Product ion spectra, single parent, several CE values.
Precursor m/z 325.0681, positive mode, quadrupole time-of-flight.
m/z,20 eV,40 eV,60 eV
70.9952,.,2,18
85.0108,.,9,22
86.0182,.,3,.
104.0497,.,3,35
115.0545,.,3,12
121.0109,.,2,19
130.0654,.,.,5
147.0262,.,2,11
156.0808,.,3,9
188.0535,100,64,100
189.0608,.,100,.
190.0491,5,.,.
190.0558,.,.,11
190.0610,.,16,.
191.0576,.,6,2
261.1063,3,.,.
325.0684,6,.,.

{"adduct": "[M+H]+", "fragments": "189.0608 C11H11NS+; 188.0535 C11H10NS+", "formula": "C14H16N2O3S2", "smiles": "CNC(=O)CS(=O)(=O)Cc1sc(-c2ccccc2)nc1C"}
